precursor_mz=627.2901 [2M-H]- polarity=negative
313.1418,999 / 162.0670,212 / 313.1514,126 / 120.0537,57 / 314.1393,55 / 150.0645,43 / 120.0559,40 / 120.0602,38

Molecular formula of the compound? C15H18N6O2. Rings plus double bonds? 10. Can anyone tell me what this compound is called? 5-cyano-N,1-dimethyl-N-{[(2S,3S)-3-(1H-1,2,4-triazol-5-yl)oxolan-2-yl]methyl}-1H-pyrrole-2-carboxamide. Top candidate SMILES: CN(CC1OCCC1c1ncn[nH]1)C(=O)c1ccc(C#N)n1C. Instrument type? Bruker timsTOF Pro 2. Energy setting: 40 eV. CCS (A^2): 244.5.
